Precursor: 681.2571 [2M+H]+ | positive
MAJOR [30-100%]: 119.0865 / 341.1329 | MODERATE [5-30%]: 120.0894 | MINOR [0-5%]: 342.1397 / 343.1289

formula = C19H20N2O2S
smiles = COc1ccc(Cc2nnc(SCc3cc(C)ccc3C)o2)cc1
name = 2-{[(2,5-dimethylphenyl)methyl]sulfanyl}-5-[(4-methoxyphenyl)methyl]-1,3,4-oxadiazole
instrument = Bruker timsTOF Pro 2
collision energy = 20/40/60 eV combined
